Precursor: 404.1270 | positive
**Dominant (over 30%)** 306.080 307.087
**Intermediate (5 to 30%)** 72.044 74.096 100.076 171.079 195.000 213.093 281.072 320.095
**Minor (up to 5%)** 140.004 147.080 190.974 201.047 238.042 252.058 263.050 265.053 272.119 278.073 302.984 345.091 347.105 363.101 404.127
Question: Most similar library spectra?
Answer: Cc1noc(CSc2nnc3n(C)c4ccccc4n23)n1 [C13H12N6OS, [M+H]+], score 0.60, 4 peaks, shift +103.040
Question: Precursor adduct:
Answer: [M+H]+
Question: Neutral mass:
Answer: 403.1200
Question: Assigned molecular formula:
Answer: C22H18ClN5O
Question: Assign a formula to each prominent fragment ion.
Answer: 320.095 C19H15ClN3+; 306.080 C18H13ClN3+
Question: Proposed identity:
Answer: BET-BAY 002
Question: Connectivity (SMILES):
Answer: Cc1nnc(CC2C=C(c3ccc(Cl)cc3)c3ccccc3-n3c(C)nnc32)o1
Question: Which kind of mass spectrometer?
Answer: Orbitrap ID-X
Question: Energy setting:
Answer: NCE 45%
